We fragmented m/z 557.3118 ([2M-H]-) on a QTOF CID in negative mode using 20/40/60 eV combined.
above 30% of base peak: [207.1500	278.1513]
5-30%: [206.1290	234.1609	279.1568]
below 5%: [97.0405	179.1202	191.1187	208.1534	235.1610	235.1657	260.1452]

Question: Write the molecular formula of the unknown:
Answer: C14H21N3O3
Question: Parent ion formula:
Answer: C28H41N6O6-
Question: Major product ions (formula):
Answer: 278.1513 C14H20N3O3-, 234.1609 C13H20N3O-, 206.1290 C11H16N3O-
Question: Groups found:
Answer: carboxylic acid; amide; pyrazole
Question: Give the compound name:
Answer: 2-[N-cyclohexyl-1-(1-ethyl-1H-pyrazol-4-yl)formamido]acetic acid
Question: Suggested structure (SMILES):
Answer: CCn1cc(C(=O)N(CC(=O)O)C2CCCCC2)cn1
